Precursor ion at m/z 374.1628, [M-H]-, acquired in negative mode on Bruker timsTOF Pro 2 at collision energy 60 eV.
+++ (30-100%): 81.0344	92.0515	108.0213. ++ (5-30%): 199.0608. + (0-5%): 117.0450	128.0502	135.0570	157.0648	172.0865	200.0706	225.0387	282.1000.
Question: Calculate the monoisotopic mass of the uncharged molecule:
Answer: 375.1695
Question: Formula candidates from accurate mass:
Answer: C18H30FNO2S2 (-0.3 ppm), C11H30N5O5PS (-1.2 ppm), C21H21N5O2 (+1.5 ppm), C13H25F4N5OS (-4.0 ppm), C15H32Cl2FN3S (+6.1 ppm); 71 CHNOPSFCl formulas within 10 ppm
Question: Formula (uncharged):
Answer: C21H21N5O2
Question: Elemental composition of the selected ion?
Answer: C21H20N5O2-
Question: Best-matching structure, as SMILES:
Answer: O=C(Nc1ccc(C(=O)Nc2ccn(Cc3ccccc3)n2)cc1)NC1CC1
